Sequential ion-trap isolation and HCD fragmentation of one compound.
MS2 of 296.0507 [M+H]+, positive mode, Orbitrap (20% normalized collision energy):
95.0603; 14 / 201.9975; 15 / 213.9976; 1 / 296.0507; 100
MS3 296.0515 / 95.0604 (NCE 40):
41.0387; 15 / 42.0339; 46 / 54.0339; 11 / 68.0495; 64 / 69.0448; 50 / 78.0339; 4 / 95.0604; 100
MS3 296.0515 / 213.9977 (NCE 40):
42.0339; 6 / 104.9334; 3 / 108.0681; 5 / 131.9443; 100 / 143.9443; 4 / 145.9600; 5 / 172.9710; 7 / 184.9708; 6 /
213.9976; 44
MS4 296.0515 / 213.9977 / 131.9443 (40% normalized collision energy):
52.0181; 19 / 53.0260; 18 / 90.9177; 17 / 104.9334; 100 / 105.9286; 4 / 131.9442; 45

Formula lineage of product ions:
C11H15BrN5+, minus C6H8BrN3 gives C5H7N2+
C11H15BrN5+, minus C4H6N2 gives C7H9BrN3+
{"formula": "C11H14BrN5", "smiles": "Cc1nc(C)c(Br)c(NCCc2ccn[nH]2)n1"}
